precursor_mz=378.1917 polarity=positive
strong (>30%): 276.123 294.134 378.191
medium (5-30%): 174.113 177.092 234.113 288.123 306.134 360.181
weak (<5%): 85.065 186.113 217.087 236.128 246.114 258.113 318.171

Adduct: [M+H]+
Formula: C20H27NO6
Precursor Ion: C20H28NO6+
Fragments: 360.181 C20H26NO5+; 306.134 C16H20NO5+; 294.134 C15H20NO5+; 288.123 C16H18NO4+; 276.123 C15H18NO4+; 234.113 C13H16NO3+; 177.092 C11H13O2+; 174.113 C8H16NO3+
Smiles: CC1(C)Cc2cccc(OCC(=O)N(CCC(=O)O)C3CCOCC3)c2O1
Name: 3-{2-[(2,2-dimethyl-2,3-dihydro-1-benzofuran-7-yl)oxy]-N-(oxan-4-yl)acetamido}propanoic acid
Instrument: Bruker timsTOF Pro 2
Collision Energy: 20 eV
Ccs: 191.6
